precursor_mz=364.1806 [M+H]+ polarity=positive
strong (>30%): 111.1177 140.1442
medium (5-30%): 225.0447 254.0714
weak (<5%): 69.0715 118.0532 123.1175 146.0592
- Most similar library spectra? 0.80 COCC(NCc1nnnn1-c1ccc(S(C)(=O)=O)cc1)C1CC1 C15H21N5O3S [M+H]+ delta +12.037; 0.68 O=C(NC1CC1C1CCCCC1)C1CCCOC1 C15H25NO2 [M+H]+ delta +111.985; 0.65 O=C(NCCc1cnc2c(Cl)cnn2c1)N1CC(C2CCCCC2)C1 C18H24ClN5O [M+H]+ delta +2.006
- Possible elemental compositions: C17H25N5O2S (+1.2 ppm), C14H21N9O3 (-9.4 ppm), C14H26F5N3S (-9.5 ppm); 56 CHNOPSFCl formulas within 10 ppm
- Identify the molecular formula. C17H25N5O2S
- Annotate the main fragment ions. 140.1442 C9H18N+; 123.1175 C9H15+; 111.1177 C8H15+; 69.0715 C5H9+
- Structural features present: sulfone; secondary amine; benzene ring
- Name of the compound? N-{[1-(4-methanesulfonylphenyl)-1H-1,2,3,4-tetrazol-5-yl]methyl}-2,2-dimethylcyclohexan-1-amine
- Putative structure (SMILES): CC1(C)CCCCC1NCc1nnnn1-c1ccc(S(C)(=O)=O)cc1
- MS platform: Bruker timsTOF Pro 2
- CE: stepped 20/40/60 eV
- CCS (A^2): 199.6
